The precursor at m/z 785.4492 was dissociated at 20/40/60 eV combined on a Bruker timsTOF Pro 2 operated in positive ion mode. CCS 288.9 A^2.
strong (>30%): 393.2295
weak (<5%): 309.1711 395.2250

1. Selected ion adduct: [2M+H]+
2. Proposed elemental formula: C23H28N4O2
3. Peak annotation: 393.2295 C23H29N4O2+, 309.1711 C18H21N4O+
4. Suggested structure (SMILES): CC1CN(c2nnc(-c3cccc4ccccc34)n2CC2CCCO2)CC(C)O1
